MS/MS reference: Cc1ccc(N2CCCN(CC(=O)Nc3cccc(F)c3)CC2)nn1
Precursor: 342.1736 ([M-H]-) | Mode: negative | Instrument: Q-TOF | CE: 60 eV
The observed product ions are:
strong (>30%): 110.0410
medium (5-30%): 90.0347 132.0580 150.0372
weak (<5%): 65.9987 90.0385 90.0488 102.0345
Collision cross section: 188.7
